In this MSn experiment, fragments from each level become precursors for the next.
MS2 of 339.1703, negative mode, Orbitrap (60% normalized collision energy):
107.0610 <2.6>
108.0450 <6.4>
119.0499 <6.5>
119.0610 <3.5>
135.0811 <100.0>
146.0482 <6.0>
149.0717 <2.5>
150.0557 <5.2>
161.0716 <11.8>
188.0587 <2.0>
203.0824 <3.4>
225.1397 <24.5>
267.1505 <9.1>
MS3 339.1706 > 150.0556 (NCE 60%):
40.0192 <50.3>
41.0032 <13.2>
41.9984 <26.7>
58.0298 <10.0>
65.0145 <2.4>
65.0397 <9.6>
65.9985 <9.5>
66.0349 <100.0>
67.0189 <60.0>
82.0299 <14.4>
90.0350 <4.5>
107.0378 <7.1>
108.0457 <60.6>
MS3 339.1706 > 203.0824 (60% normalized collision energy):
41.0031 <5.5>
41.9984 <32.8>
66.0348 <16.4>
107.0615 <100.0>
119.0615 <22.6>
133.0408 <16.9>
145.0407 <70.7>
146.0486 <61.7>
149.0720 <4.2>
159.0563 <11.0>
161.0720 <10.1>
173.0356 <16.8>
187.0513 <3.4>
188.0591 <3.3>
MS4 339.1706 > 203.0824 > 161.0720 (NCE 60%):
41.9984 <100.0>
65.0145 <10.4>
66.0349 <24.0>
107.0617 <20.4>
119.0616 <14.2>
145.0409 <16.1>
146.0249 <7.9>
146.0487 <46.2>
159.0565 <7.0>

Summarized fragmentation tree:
C20H23N2O3- -(C9H12O)-> C11H11N2O2- -(C2H2O)-> C9H9N2O-
What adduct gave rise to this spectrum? [M-H]-. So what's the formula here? C20H24N2O3. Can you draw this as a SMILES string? CC(=O)Nc1cccc(NC(=O)C(C)Oc2ccc(C(C)C)cc2)c1.
